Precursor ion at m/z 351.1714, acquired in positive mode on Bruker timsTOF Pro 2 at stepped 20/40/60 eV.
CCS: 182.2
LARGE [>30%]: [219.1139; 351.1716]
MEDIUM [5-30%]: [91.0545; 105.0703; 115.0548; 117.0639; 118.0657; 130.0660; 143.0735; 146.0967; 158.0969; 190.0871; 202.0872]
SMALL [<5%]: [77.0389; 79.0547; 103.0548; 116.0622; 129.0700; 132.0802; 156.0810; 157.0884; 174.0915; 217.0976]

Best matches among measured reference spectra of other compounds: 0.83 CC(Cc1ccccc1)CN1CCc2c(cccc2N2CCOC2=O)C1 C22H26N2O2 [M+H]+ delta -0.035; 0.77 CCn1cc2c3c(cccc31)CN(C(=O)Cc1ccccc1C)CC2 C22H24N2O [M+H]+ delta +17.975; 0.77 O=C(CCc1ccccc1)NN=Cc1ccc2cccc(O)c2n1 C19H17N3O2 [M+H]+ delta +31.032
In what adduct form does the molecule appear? [M+H]+
What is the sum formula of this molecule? C21H22N2O3
Top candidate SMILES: O=C(CCc1ccccc1)N1CCc2c(cccc2N2CCOC2=O)C1
What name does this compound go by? 3-[2-(3-phenylpropanoyl)-1,2,3,4-tetrahydroisoquinolin-5-yl]-1,3-oxazolidin-2-one
